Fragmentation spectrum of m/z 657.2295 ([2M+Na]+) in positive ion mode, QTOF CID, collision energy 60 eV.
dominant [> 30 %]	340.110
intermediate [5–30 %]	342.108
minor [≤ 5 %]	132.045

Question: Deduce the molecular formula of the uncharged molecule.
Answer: C16H19N3O2S
Question: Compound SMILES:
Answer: Cc1cccc2c(=O)n(CCC(=O)N3CCSCC3)cnc12
Question: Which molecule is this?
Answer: 8-methyl-3-[3-oxo-3-(thiomorpholin-4-yl)propyl]-3,4-dihydroquinazolin-4-one
